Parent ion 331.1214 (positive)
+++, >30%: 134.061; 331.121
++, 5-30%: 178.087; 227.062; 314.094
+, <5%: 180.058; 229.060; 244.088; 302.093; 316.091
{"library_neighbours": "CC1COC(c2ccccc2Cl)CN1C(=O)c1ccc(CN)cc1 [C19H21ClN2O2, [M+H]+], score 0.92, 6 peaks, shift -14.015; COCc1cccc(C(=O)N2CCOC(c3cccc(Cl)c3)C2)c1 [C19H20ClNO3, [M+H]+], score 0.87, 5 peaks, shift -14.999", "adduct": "[M+H]+", "neutral_mass": "330.1135", "candidate_formulas": "C18H19ClN2O2 (+1.9 ppm), C10H24Cl2N6S (-5.7 ppm), C15H19FO7 (+8.0 ppm), C15H23ClN2O2S (-8.3 ppm); 65 CHNOPSFCl formulas within 10 ppm", "formula": "C18H19ClN2O2", "fragments": "314.094 C18H17ClNO2+, 244.088 C15H15ClN+, 178.087 C10H12NO2+, 134.061 C8H8NO+", "smiles": "c1cccc(C2CN(C(=O)c3ccc(CN)cc3)CCO2)c1Cl", "instrument": "Bruker timsTOF Pro 2", "collision_energy": "20 eV", "ccs": "176.2"}
